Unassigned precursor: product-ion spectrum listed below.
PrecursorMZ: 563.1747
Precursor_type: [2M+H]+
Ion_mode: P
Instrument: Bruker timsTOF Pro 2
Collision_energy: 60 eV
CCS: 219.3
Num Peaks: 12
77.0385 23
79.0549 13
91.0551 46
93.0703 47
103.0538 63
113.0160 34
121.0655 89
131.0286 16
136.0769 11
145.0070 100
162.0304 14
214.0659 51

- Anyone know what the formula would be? C12H15N3O3S
- Candidate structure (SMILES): Cn1cnc(S(=O)(=O)N2CCCC2c2ccco2)c1
